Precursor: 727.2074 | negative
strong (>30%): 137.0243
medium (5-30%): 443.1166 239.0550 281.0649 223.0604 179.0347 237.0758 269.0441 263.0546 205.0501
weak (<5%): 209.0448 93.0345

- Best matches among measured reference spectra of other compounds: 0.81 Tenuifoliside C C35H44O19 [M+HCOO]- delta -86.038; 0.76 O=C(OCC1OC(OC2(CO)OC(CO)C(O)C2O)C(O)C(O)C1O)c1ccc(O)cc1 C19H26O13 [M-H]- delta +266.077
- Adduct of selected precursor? [M+HCOO]-
- What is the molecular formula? C31H38O17
- Substance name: Tenuifoliside A
- Canonical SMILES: COc1cc(C=CC(=O)OC2C(O)C(CO)OC2(CO)OC2OC(COC(=O)c3ccc(O)cc3)C(O)C(O)C2O)cc(OC)c1OC
- Identify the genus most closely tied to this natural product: Polygala
- Instrument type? Orbitrap ID-X
- Which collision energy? 30% (normalized)
